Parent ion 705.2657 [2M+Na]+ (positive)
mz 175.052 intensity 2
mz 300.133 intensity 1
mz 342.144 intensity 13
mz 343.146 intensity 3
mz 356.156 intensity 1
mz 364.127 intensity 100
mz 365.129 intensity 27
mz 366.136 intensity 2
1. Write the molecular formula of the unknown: C18H19N3O4
2. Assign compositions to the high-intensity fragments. 364.127 C18H19N3NaO4+
3. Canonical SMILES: Cc1nc(C2CCCN(C(=O)C3Cc4ccccc4C(=O)O3)C2)no1
4. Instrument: Bruker timsTOF Pro 2
5. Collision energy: 40 eV
6. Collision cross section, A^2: 254.2
